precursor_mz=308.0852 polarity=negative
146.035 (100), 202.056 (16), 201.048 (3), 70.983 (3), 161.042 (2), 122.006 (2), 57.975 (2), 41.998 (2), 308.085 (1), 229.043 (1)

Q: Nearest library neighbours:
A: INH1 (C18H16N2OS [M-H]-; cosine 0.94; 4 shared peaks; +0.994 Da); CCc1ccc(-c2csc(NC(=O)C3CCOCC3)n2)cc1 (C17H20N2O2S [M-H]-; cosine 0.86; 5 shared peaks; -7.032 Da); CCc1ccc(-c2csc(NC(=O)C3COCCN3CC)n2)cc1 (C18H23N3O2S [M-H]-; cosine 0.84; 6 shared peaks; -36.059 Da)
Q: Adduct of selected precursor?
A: [M-H]-
Q: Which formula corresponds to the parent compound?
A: C17H15N3OS
Q: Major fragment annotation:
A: 202.056 C11H10N2S-, 201.048 C11H9N2S-
Q: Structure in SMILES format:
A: Cc1ccc(-c2csc(NC(=O)c3ccncc3)n2)cc1C
Q: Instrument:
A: Orbitrap ID-X
Q: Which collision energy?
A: 60% (normalized)
